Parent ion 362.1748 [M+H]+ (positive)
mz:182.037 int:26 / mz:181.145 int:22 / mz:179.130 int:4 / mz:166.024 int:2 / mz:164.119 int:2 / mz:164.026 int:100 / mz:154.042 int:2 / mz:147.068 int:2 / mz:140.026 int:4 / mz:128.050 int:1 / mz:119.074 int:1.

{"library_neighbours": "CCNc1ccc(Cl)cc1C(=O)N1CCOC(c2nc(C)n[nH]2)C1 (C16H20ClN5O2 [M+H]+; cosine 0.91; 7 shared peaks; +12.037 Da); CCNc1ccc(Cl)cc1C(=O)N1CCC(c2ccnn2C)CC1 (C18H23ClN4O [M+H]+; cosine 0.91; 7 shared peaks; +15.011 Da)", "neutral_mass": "361.1669", "candidate_formulas": "C10H26Cl2FN9 (+0.8 ppm), C11H23F4N7S (+1.0 ppm), C18H24ClN5O (+1.6 ppm), C13H29FNO7P (+2.6 ppm); 61 CHNOPSFCl formulas within 10 ppm", "formula": "C18H24ClN5O", "precursor_ion": "C18H25ClN5O+", "fragments": "182.037 C9H9ClNO+, 181.145 C9H17N4+, 164.026 C9H7ClN+", "smiles": "O=C(c1cc(Cl)ccc1NCC)N1CCC(c2n[nH]c(CC)n2)CC1", "instrument": "Bruker timsTOF Pro 2", "collision_energy": "40 eV", "ccs": "182.9"}
